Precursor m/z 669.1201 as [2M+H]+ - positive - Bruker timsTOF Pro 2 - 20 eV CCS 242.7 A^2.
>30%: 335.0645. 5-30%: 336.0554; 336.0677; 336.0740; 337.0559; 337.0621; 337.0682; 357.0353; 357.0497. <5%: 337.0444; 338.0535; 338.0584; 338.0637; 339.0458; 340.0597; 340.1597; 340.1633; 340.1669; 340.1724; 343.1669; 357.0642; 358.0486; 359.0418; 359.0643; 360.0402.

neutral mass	334.0554
formula	C13H16ClFN2O3S
precursor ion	C26H33Cl2F2N4O6S2+
